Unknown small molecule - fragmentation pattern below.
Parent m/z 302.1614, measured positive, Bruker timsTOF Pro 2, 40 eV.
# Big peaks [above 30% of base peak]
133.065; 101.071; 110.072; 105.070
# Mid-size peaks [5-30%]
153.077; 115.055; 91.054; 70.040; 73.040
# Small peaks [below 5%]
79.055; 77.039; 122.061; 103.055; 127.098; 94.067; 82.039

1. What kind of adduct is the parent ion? [M+H]+
2. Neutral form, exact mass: 301.1539
3. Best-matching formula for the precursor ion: C15H20N5O2+
4. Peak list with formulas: 153.077 C6H9N4O+; 133.065 C9H9O+; 110.072 C5H8N3+; 105.070 C8H9+; 101.071 C4H9N2O+
5. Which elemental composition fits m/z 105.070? C8H9+
6. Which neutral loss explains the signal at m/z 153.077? C9H11NO
7. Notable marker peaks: 91.054 = benzyl/tropylium, 77.039 = phenyl
8. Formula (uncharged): C15H19N5O2
9. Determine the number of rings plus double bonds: 9
10. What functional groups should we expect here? alcohol; urea; benzene ring
11. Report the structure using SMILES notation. O=C(NCCCn1cncn1)NC1c2ccccc2CC1O
12. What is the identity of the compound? 3-[(1R,2S)-2-hydroxy-2,3-dihydro-1H-inden-1-yl]-1-[3-(1H-1,2,4-triazol-1-yl)propyl]urea
